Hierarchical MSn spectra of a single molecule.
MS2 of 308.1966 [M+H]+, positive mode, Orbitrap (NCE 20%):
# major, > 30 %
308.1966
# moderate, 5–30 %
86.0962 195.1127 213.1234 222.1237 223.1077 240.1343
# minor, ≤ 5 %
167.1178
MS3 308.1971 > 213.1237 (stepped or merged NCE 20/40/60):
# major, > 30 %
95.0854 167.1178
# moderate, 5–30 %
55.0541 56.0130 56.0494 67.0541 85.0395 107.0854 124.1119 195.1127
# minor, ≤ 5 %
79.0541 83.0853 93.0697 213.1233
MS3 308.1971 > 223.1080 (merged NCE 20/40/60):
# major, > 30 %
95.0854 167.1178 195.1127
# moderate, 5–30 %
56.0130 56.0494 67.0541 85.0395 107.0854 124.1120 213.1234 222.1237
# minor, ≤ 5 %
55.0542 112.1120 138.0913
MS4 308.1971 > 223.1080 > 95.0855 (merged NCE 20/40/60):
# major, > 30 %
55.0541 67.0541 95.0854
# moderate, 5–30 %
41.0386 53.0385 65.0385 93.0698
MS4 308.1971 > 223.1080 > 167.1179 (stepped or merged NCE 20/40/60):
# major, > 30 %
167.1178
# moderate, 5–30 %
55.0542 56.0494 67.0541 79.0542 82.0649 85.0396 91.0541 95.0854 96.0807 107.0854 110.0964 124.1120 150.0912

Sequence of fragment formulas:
C16H26N3O3+ -(C5H11N)-> C11H15N2O3+ -(C4H4N2O3)-> C7H11+
C16H26N3O3+ -(C5H11N)-> C11H15N2O3+ -(C2O2)-> C9H15N2O+
formula: C16H25N3O3
smiles: CC1CCCCC12NC(=O)N(CC(=O)NC1CCCC1)C2=O
